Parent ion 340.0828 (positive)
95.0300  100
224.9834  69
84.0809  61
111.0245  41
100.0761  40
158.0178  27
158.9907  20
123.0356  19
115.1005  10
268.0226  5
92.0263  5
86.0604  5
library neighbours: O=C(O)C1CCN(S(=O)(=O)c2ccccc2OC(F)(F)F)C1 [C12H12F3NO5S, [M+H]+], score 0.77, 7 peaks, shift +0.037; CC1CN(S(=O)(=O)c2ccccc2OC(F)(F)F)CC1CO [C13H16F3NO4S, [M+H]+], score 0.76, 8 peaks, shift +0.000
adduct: [M+H]+
candidate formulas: C13H16F3NO4S (+0.9 ppm), C8H12ClF2N9O2 (-4.5 ppm), C13H20Cl2FN3S (+4.8 ppm), C11H22Cl2F2NO2P (+6.5 ppm), C10H16F2N5O2PS (+7.3 ppm); 85 CHNOPSFCl formulas within 10 ppm
formula: C13H16F3NO4S
smiles: N1(S(=O)(=O)c2ccccc2OC(F)(F)F)CCOC(CC)C1
name: 2-ethyl-4-[2-(trifluoromethoxy)benzenesulfonyl]morpholine
instrument: Bruker timsTOF Pro 2
collision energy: 40 eV
ccs: 161.5
